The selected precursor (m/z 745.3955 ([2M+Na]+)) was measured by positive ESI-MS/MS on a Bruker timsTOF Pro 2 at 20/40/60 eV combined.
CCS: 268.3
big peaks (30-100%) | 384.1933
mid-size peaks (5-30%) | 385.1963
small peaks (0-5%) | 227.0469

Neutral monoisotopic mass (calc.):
361.2035
Give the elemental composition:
C16H31N3O4S
Structure, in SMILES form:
CCCOC1CCCN(C(=O)NCC2CCN(S(C)(=O)=O)C2)CC1
